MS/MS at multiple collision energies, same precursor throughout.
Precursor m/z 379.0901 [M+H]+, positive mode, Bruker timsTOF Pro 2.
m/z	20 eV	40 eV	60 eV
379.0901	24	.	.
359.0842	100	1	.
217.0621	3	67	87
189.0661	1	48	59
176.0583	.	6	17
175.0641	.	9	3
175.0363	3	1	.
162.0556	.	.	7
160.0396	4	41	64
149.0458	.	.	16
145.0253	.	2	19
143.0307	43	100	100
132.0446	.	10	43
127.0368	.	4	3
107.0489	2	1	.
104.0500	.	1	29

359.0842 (C18H13F2N2O4+) rules the low-energy spectrum, and 143.0307 (C7H5F2O+) rules the high-energy one.
Top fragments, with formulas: 359.0842 C18H13F2N2O4+; 189.0661 C10H9N2O2+; 176.0583 C9H8N2O2+; 160.0396 C9H6NO2+; 145.0253 C7H4F3+; 143.0307 C7H5F2O+; 132.0446 C8H6NO+; 104.0500 C7H6N+
Top-ranked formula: C18H13F3N2O4
Canonical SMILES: C(F)(F)(F)c1ccc(OCC(=O)Nc2ccc3c(c2)C(=O)N(C)C3=O)cc1
